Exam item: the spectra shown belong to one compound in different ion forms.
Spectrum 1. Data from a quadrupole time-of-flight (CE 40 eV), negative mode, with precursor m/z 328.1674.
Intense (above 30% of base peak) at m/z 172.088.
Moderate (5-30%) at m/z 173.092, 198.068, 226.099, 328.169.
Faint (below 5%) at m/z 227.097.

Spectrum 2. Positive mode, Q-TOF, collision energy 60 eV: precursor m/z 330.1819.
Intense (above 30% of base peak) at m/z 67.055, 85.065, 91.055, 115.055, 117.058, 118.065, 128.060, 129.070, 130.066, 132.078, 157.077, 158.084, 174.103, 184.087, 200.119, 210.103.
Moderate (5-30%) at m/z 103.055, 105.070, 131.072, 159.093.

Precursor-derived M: 329.1747 from 328.1674 as [M-H]-; 329.1746 from 330.1819 as [M+H]+.
Give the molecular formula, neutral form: C18H23N3O3. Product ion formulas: from the [M-H]- precursor, 226.099 C13H12N3O-, 198.068 C11H8N3O-, 172.088 C10H10N3-. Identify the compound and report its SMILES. Cc1ccccc1-c1cc(NC(=O)C(C)OCC2CCCO2)[nH]n1.
